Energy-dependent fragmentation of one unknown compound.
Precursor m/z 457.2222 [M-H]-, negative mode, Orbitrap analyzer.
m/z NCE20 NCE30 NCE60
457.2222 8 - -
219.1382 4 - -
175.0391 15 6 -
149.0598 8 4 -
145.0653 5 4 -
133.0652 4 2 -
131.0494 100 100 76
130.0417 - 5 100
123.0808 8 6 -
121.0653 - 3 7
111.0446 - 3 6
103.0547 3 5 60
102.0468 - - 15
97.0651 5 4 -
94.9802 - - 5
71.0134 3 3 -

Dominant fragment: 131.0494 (C9H7O-) at low energy, 130.0417 (C9H6O-) at high energy.
What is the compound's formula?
C26H34O7
Name:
fumagillin
SMILES:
COC1C(OC(=O)C=CC=CC=CC=CC(=O)O)CCC2(CO2)C1C1(C)OC1CC=C(C)C
Which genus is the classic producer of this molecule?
Aspergillus
